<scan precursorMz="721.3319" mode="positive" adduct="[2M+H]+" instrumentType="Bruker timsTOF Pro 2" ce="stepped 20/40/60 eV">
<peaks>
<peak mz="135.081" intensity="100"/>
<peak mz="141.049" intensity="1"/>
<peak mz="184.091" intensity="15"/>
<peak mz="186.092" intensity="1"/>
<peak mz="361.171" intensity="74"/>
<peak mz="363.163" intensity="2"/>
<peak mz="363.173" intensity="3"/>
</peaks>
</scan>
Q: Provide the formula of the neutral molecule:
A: C18H24N4O2S
Q: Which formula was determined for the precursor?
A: C36H49N8O4S2+
Q: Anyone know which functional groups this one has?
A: methoxy; urea; benzene ring; piperazine; thiazole
Q: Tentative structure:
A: COc1ccc(CNC(=O)N2CCN(c3nc(C)cs3)CC2)cc1C
Q: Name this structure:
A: N-[(4-methoxy-3-methylphenyl)methyl]-4-(4-methyl-1,3-thiazol-2-yl)piperazine-1-carboxamide
